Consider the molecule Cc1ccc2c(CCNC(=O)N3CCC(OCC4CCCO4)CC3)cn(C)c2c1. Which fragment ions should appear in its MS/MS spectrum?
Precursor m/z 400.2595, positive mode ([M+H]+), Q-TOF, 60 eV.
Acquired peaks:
67.0545 8
84.0811 31
85.0650 7
131.0857 5
145.0888 6
156.0813 11
157.0890 77
172.1127 100
Ion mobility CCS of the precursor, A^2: 193.6
